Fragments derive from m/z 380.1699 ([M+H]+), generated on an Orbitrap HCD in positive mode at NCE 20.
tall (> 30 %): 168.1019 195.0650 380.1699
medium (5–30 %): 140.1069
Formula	C19H25NO7
Precursor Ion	C19H26NO7+
Smiles	COc1cc(C(=O)OC2(C(=O)O)CC3CCC(C2)N3C)cc(OC)c1OC
